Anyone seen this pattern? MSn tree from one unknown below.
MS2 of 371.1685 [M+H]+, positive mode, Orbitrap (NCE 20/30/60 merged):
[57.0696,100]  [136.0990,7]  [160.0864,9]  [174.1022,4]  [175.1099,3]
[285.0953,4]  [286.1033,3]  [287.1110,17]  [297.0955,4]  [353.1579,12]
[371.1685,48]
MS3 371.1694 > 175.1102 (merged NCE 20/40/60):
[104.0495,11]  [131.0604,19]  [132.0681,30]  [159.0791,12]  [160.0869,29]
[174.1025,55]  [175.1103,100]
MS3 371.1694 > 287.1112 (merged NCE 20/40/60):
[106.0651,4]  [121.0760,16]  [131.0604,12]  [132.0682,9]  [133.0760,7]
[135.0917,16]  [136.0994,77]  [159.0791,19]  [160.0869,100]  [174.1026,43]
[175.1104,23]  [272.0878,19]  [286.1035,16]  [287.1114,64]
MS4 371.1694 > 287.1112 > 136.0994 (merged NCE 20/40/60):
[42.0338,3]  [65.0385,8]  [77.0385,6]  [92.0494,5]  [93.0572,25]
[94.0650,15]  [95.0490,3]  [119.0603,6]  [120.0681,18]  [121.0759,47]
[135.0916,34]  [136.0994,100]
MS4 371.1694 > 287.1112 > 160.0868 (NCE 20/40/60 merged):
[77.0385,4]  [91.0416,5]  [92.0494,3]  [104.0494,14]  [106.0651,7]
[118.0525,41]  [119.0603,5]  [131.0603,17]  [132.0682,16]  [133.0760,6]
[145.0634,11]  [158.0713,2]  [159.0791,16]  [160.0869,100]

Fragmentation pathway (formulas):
C17H22F3N4O2+ -(C7H9F3NO2)-> C10H13N3+
C17H22F3N4O2+ -(C5H8O)-> C12H14F3N4O+ -(C4H2F3N2O)-> C8H12N2+
{"formula": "C17H21F3N4O2", "smiles": "CN(C)c1ccc(NC(=O)C(C)(C)C)c(Cc2nnc(C(F)(F)F)o2)c1"}
